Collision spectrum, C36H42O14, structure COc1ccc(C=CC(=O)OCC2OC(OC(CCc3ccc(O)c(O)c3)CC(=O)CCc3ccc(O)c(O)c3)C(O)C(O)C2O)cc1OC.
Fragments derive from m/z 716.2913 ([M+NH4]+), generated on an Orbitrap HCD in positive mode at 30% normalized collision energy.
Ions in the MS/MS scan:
{191.0704, 100} [C11H11O3+]
{353.1241, 5} [C17H21O8+]
{335.1133, 4} [C17H19O7+]
{149.0596, 3} [C9H9O2+]
